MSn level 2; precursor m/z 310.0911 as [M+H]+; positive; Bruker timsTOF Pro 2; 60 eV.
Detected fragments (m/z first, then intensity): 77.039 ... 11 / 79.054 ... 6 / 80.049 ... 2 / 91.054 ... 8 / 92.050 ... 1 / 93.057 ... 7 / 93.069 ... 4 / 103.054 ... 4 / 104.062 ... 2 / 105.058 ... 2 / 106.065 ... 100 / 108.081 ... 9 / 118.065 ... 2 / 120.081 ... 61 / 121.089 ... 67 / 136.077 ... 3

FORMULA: C15H16FNO3S
GROUPS: methoxy; aniline nitrogen; sulfonamide; benzene ring; aryl fluoride
SMILES: COc1ccc(F)cc1S(=O)(=O)Nc1cc(C)cc(C)c1
